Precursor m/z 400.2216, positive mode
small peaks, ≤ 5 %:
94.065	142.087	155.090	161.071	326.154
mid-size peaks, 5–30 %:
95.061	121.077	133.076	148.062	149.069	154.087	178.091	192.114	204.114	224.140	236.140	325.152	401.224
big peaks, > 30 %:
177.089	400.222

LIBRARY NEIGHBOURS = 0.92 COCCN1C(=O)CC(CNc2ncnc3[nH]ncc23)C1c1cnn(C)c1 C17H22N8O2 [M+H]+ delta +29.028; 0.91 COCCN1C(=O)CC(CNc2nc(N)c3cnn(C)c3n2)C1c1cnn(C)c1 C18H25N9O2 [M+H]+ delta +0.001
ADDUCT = [M+H]+
FORMULA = C18H25N9O2
FRAGMENTS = 325.152 C15H17N8O+, 177.089 C7H9N6+, 154.087 C8H12NO2+, 148.062 C6H6N5+, 121.077 C7H9N2+
SMILES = C(CN1C(=O)CC(CNc2nc(N)nc3c2cnn3C)C1c1cnn(C)c1)OC
INSTRUMENT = Bruker timsTOF Pro 2
COLLISION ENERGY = 20/40/60 eV combined
CCS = 196.4
